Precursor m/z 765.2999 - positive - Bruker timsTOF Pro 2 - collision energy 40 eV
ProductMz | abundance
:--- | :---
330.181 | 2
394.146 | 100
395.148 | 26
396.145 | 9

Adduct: [2M+Na]+
Neutral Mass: 371.1555
Formula: C21H25NO3S
Fragments: 394.146 C21H25NNaO3S+
Smiles: CC(C)c1ccc(CS(=O)(=O)CC(=O)N2CCc3ccccc3C2)cc1
